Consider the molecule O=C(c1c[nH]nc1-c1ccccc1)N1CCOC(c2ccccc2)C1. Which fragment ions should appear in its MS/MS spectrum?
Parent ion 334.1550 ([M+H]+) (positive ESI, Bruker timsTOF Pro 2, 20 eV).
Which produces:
Strong (30-100%)	164.108 [C10H14NO+]; 171.056 [C10H7N2O+]; 334.155 [C20H20N3O2+]
Medium (5-30%)	169.077; 190.087 [C11H12NO2+]; 247.124
Weak (0-5%)	105.034 [C7H5O+]; 146.098 [C10H12N+]; 149.060; 215.082 [C12H11N2O2+]; 263.118; 316.144 [C20H18N3O+]
